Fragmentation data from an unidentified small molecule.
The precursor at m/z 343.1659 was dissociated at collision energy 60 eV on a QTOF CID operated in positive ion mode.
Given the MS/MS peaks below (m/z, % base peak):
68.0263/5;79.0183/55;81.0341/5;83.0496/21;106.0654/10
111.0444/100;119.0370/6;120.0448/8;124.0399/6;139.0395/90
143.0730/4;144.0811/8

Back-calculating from [M+H]+, 343.1659 - 1.0073 yields a neutral mass of 342.1586 Da.
Note: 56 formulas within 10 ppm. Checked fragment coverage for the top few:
C12H22N8O2S -0.1 ppm, 100%
C16H23FN2O5 -1.4 ppm, 100%
C19H22N2O4 +1.9 ppm, 100%
C14H23ClN6O2 +4.4 ppm, 100%
C13H23N6O3P +5.0 ppm, 100%
Tied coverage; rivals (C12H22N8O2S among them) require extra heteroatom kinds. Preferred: C19H22N2O4, +1.9 ppm, RDBE 10.
Product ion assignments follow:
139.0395 C7H7O3+, loss of C12H16N2O
111.0444 C6H7O2+, loss of C13H16N2O2
106.0654 C7H8N+, loss of C12H15NO4
83.0496 C5H7O+, loss of C14H16N2O3
79.0183 C5H3O+, loss of C14H20N2O3
Substructure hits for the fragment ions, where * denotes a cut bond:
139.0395 *Cc1ccc(C(=O)OC)o1
111.0444 *Cc1ccc(C(*)=O)o1
106.0654 *CNc1ccc(*)cc1
83.0496 *Cc1ccc(*)o1
Match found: C19H22N2O4 / COC(=O)c1ccc(CNc2ccc(C(=O)NC3CCCC3)cc2)o1
